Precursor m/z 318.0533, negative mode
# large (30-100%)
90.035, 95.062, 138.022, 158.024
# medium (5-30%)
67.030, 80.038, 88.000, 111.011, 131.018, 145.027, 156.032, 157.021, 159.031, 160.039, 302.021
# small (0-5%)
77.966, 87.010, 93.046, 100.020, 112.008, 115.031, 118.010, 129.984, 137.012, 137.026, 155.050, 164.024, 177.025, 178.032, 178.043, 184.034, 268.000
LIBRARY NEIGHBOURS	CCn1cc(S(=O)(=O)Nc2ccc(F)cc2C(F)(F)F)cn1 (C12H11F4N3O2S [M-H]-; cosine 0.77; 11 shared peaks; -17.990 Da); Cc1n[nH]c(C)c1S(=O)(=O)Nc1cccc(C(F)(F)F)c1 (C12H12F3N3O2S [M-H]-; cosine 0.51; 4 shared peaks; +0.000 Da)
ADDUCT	[M-H]-
CANDIDATE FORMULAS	C12H12F3N3O2S (+1.1 ppm), C9H14ClN7O2S (-3.9 ppm), C12H15FNO6P (-4.8 ppm); 73 CHNOPSFCl formulas within 10 ppm
FORMULA	C12H12F3N3O2S
FRAGMENTS	302.021 C11H7F3N3O2S-; 160.039 C7H5F3N-; 145.027 C7H4F3-; 95.062 C5H7N2-; 93.046 C5H5N2-; 90.035 C6H4N-; 80.038 C4H4N2-; 67.030 C3H3N2-
SMILES	CCn1cc(S(=O)(=O)Nc2ccccc2C(F)(F)F)cn1
INSTRUMENT	Bruker timsTOF Pro 2
COLLISION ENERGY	60 eV
CCS	163.9
